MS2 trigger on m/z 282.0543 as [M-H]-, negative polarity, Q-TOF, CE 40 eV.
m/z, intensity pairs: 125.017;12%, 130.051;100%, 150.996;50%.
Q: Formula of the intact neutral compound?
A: C13H14ClNO4
Q: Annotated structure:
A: O=C(O)C1COCCN1C(=O)Cc1cccc(Cl)c1
